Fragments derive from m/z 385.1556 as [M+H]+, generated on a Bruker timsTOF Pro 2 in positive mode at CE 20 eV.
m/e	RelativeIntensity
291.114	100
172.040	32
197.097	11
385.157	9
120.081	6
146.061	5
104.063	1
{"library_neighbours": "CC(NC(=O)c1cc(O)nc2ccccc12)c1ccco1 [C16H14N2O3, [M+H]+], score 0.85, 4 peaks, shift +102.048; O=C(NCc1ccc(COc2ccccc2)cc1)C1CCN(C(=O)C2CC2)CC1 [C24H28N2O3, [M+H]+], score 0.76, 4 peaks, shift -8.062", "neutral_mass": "384.1474", "formula": "C24H20N2O3", "smiles": "O=C(NCc1ccc(COc2ccccc2)cc1)c1c[nH]c(=O)c2ccccc12"}
